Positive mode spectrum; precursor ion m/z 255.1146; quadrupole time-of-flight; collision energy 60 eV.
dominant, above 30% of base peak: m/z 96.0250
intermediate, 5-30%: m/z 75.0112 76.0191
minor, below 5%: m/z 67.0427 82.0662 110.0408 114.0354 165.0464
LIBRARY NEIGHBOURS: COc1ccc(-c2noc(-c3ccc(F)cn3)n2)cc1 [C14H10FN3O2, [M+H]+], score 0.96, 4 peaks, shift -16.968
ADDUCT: [M+H]+
NEUTRAL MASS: 254.1067
FORMULA: C12H15FN2O3
GROUPS: amide, alcohol, methoxy, pyridine, pyrrolidine, aryl fluoride
SMILES: COC1CC(CO)N(C(=O)c2ccc(F)cn2)C1
